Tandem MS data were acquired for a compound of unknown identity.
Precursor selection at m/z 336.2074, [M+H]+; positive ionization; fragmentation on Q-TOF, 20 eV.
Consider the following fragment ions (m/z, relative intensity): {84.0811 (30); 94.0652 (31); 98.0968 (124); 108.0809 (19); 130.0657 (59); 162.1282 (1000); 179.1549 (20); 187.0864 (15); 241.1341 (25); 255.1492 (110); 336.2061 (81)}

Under [M+H]+, neutral M equals 336.2074 - 1.0073 = 335.2001 Da.
There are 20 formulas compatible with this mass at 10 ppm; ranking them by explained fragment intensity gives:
C21H25N3O +1.1 ppm, 100%
C14H22FN9 +5.7 ppm, 100%
C19H30NO2P -3.9 ppm, 99%
Although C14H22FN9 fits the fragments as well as C21H25N3O does, the formula is C21H25N3O (+1.1 ppm, RDBE 11).
Can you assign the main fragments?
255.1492 C16H19N2O+, loss of C5H7N
162.1282 C11H16N+, loss of C10H10N2O
130.0657 C9H8N+, loss of C12H18N2O; indolylmethyl (quinolinium)
98.0968 C6H12N+, loss of C15H14N2O
94.0652 C6H8N+, loss of C15H18N2O
84.0811 C5H10N+, loss of C16H16N2O
The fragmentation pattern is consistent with Cn1cccc1C1CCCCCN1C(=O)Cc1c[nH]c2ccccc12, formula C21H25N3O.
